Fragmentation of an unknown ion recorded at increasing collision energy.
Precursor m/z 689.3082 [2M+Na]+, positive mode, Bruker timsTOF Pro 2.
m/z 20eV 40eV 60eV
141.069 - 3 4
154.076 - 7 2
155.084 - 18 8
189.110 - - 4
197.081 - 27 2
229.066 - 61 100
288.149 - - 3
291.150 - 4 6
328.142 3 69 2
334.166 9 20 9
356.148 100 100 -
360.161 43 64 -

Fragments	356.148 C19H19N5NaO+
Formula	C19H19N5O
Smiles	CC1(c2ccccc2)CN(C(=O)Cn2nnnc2-c2ccccc2)C1
Name	1-(3-methyl-3-phenylazetidin-1-yl)-2-(5-phenyl-1H-1,2,3,4-tetrazol-1-yl)ethan-1-one
